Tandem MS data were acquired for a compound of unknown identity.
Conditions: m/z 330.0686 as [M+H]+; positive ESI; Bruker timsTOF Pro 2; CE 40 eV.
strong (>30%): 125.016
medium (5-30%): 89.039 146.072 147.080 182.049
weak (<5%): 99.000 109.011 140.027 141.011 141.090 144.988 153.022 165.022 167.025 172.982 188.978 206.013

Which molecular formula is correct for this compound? C13H16ClN3O3S. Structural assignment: Cc1cc(Cl)ccc1S(=O)(=O)Nc1noc(C(C)(C)C)n1.
